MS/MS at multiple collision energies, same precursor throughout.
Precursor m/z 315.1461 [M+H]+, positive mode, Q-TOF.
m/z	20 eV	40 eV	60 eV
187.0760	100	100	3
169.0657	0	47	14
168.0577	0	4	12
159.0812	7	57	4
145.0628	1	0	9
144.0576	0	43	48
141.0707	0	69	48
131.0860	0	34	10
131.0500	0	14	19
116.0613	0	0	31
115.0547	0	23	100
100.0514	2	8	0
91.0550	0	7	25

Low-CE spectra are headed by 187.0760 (C12H11O2+); high-CE spectra are headed by 115.0547 (C9H7+).
{"formula": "C16H18N4O3", "smiles": "N(CCc1nc(N)no1)C(=O)C1CC12CCOc1ccccc12"}
